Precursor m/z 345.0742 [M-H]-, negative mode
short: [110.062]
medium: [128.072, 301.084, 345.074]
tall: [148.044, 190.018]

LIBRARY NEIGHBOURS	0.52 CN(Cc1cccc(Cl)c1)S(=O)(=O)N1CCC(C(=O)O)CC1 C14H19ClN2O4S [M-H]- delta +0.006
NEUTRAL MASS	346.0810
FORMULA	C11H17F3N2O5S
NEUTRAL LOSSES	CO2 (carbon dioxide) to 301.084
SMILES	O=C(O)C1CCCN(S(=O)(=O)N2CCC(O)(C(F)(F)F)C2)C1
INSTRUMENT	Orbitrap ID-X
COLLISION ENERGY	NCE 30
